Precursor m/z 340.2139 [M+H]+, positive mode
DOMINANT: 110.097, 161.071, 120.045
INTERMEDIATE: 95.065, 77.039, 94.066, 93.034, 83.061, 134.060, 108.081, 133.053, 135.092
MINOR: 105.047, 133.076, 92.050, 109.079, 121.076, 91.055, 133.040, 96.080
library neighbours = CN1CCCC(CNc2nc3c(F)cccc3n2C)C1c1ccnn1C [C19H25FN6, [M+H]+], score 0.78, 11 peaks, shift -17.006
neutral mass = 339.2059
formula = C19H25N5O
diagnostic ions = 77.039 = phenyl
smiles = CN(CC1CCCN(C)C1c1cncn1C)c1nc2ccccc2o1
instrument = Bruker timsTOF Pro 2
collision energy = 60 eV
ccs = 178.6
